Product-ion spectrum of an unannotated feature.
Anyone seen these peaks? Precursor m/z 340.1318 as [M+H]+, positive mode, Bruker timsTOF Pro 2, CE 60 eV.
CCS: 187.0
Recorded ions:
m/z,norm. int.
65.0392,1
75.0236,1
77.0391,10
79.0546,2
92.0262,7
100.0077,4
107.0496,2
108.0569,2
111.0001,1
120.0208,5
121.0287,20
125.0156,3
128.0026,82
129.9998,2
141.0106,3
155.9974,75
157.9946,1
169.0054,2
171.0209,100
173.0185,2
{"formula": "C17H22ClNO4", "smiles": "CCOc1c(Cl)cc(CNC(=O)C2CC23CCOC3)cc1OC"}
